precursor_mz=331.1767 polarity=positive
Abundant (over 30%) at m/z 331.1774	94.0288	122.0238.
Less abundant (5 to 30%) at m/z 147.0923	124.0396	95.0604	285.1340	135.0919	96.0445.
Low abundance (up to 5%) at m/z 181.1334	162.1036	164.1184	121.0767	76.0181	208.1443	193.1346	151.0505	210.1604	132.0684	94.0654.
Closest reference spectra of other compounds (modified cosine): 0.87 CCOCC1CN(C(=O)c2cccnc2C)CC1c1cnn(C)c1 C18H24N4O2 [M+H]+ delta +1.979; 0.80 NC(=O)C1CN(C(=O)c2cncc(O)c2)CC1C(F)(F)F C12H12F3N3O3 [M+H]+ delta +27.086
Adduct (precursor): [M+H]+
From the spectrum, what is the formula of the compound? C17H22N4O3
Write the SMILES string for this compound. CCOCC1CN(C(=O)c2cncc(O)c2)CC1c1cnn(C)c1
Instrument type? Bruker timsTOF Pro 2
Collision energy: stepped 20/40/60 eV
CCS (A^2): 180.6
